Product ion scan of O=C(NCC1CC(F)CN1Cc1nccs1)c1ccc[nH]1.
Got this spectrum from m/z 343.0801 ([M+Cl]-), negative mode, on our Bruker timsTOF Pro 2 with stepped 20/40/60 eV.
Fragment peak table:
{91.0308, 6}
{92.0487, 5}
{109.0379, 18}
{132.0615, 8}
{174.1051, 8}
{188.0237, 3}
{287.0970, 63}
{307.1024, 100}
CCS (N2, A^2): 179.3
